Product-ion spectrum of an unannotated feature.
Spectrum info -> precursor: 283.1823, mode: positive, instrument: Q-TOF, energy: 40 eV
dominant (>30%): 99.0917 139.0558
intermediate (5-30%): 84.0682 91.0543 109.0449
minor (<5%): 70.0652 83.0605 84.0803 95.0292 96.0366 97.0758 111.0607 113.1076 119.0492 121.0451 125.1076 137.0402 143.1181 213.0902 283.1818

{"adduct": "[M+H]+", "formula": "C15H23FN2O2", "smiles": "CC(O)CN1CCN(Cc2cc(CO)ccc2F)CC1"}
